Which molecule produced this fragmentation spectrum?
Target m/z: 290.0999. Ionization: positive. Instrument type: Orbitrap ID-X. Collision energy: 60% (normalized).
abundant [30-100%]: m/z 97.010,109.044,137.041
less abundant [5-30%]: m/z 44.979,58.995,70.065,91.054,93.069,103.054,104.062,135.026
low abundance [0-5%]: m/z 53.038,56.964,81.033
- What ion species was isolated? [M+H-H2O]+
- Which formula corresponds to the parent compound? C16H18FNO2S
- Which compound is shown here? 2-(4-fluorophenyl)-N-{2-hydroxy-2-[(thiophen-3-yl)methyl]propyl}acetamide
- Resolved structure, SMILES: OC(C)(CNC(=O)Cc1ccc(F)cc1)Cc1ccsc1
